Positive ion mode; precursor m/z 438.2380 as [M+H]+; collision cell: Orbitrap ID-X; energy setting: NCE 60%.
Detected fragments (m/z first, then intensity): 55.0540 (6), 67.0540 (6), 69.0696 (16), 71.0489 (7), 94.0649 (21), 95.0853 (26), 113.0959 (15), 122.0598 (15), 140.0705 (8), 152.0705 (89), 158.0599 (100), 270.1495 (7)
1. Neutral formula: C25H31N3O4
2. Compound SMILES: COc1cc(C)[nH]c(=O)c1CNC(=O)c1c(C)n(C(C)C2CCOCC2)c2ccccc12
